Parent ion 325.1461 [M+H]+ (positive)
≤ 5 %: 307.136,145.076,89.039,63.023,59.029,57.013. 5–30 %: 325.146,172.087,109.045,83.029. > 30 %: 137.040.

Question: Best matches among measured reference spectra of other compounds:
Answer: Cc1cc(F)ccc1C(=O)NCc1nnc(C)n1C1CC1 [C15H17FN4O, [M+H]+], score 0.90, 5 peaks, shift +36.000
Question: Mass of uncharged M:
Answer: 324.1386
Question: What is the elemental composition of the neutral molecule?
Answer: C18H17FN4O
Question: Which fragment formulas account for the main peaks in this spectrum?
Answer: 172.087 C10H10N3+, 137.040 C8H6FO+, 109.045 C7H6F+
Question: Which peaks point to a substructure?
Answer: 109.045 = fluorobenzyl
Question: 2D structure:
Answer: Cc1cccc(C(=O)NCCc2cnn(-c3ccccc3)n2)c1F
Question: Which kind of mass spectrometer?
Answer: Orbitrap ID-X, MSn scans merged into one pseudo-MS2
Question: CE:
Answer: NCE 20/30/40/60 merged
